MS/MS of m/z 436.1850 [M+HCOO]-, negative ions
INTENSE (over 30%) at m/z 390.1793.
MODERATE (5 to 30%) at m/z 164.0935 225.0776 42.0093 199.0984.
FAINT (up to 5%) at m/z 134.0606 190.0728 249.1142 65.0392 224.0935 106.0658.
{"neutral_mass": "391.1869", "formula": "C19H21N9O", "precursor_ion": "C20H22N9O3-", "neutral_losses": "CH2O2 (formic acid from the adduct) to 390.1793", "smiles": "CC1=C(C(=O)Nc2cccc(-c3n[nH]c(C4CC4)n3)c2)C(C)n2nnnc2N1C", "instrument": "Orbitrap ID-X", "collision_energy": "merged NCE 15/20/60"}
